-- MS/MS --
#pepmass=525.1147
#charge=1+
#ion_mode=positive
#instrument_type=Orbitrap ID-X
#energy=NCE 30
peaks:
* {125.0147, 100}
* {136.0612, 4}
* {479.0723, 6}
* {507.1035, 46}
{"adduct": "[M+H]+", "formula": "C23H20ClF3N4O5", "precursor_ion": "C23H21ClF3N4O5+", "fragments": "507.1035 C23H19ClF3N4O4+; 479.0723 C21H15ClF3N4O4+", "neutral_losses": "H2O (water) to 507.1035", "rdbe": "14", "class": "Imidazopyrimidines / Purines and purine derivatives", "smiles": "Cn1c(=O)n(CCCO)c(=O)c2c1nc(Oc1cccc(OC(F)(F)F)c1)n2Cc1ccc(Cl)cc1"}
